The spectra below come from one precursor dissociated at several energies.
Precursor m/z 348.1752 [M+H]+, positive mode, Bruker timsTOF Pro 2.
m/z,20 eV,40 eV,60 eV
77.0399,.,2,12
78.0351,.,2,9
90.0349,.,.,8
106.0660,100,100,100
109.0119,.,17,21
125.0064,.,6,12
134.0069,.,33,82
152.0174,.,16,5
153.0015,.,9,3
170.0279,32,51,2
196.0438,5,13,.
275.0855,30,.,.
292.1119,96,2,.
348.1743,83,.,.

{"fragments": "292.1119 C14H18N3O2S+, 275.0855 C14H15N2O2S+, 196.0438 C9H10NO2S+, 170.0279 C7H8NO2S+, 152.0174 C7H6NOS+, 125.0064 C6H5OS+, 109.0119 C6H5S+, 106.0660 C7H8N+", "formula": "C18H25N3O2S", "smiles": "CC(NCc1ccccc1S(=O)(=O)NC(C)(C)C)c1ccncc1"}
